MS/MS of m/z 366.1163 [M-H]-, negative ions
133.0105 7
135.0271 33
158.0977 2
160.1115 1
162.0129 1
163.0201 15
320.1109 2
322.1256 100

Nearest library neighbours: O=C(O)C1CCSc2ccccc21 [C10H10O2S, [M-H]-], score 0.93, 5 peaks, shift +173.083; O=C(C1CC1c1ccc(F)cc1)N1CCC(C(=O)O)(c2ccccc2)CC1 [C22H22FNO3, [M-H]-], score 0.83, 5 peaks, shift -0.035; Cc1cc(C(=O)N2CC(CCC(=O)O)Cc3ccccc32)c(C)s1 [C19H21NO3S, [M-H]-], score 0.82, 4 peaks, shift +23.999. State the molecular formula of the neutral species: C21H21NO3S. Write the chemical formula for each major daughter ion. 322.1256 C20H20NOS-; 135.0271 C8H7S-; 133.0105 C8H5S-. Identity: 1-(2,3-dihydro-1-benzothiophene-3-carbonyl)-4-phenylpiperidine-4-carboxylic acid. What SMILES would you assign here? O=C(C1CSc2ccccc21)N1CCC(C(=O)O)(c2ccccc2)CC1. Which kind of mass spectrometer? Bruker timsTOF Pro 2. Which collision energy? 20/40/60 eV combined. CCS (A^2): 205.8.
